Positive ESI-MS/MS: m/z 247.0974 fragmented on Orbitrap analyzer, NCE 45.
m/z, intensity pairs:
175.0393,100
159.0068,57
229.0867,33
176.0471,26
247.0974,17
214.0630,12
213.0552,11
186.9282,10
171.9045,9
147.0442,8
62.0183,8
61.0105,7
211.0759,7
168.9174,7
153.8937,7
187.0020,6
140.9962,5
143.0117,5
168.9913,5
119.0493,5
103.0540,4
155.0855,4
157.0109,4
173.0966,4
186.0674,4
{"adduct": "[M+H]+", "formula": "C14H14O4", "name": "Marmesin", "smiles": "CC(C)(O)C1Cc2cc3ccc(=O)oc3cc2O1"}
